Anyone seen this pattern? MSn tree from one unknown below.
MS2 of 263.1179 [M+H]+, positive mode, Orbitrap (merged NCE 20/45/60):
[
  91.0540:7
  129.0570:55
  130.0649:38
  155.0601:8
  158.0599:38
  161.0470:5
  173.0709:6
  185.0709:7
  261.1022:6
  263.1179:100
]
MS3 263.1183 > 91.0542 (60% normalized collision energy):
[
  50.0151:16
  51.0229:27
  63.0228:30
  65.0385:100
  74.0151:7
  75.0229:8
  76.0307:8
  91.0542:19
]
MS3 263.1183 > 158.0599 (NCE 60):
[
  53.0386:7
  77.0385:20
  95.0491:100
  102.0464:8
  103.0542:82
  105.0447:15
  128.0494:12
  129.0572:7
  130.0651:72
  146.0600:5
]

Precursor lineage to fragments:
C17H15N2O+ -(C10H8N2O)-> C7H7+
C17H15N2O+ -(C7H7N)-> C10H8NO+
formula: C17H14N2O
smiles: c1c(C(=O)NCc2ccccc2)ccc2ncccc12
name: N-benzylquinoline-6-carboxamide
